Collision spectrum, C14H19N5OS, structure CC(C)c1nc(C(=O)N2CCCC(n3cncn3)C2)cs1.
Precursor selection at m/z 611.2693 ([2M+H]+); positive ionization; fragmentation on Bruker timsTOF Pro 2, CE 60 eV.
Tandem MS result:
```text
154.0323;100
155.0283;8
183.0597;35
237.1051;43
237.1158;7
244.1195;13
```
